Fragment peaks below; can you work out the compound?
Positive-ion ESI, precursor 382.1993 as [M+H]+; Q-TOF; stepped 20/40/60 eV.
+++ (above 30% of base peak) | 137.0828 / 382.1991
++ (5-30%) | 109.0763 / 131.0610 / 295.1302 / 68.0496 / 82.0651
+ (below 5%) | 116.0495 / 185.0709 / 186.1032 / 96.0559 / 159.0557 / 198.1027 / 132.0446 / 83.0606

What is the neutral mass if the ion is [M+H]+? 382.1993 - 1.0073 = 381.1920 Da.
Candidates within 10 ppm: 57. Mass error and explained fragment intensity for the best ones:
C16H24FN7O3 -1.2 ppm, 96%
C19H23N7O2 +1.8 ppm, 100%
C17H28N5O3P -2.5 ppm, 100%
C18H28ClN5O2 -3.0 ppm, 96%
C18H27N3O6 +5.3 ppm, 96%
Parsimony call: C19H23N7O2 (+1.8 ppm, RDBE 12) beats C17H28N5O3P, which covers the fragments equally but needs more heteroatom kinds.
Peak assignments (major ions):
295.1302 C15H15N6O+, loss of morpholine (C4H9NO)
186.1032 C11H12N3+, loss of C8H12N4O2
185.0709 C11H9N2O+, loss of C8H15N5O
137.0828 C6H9N4+, loss of C13H15N3O2
131.0610 C8H7N2+, loss of C11H17N5O2
116.0495 C8H6N+, loss of C11H18N6O2
96.0559 C4H6N3+, loss of C15H18N4O2
82.0651 C5H8N+, loss of C14H16N6O2
68.0496 C4H6N+, loss of C15H18N6O2
Explained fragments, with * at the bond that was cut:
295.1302 *Cc1ccc(-c2noc(C3Cn4cnnc4CN3C)n2)cc1
137.0828 *C1Cn2cnnc2CN1C
96.0559 *Cc1nncn1C*
Our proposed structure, CN1Cc2nncn2CC1c1nc(-c2ccc(CN3CCOCC3)cc2)no1, matches the formula C19H23N7O2.
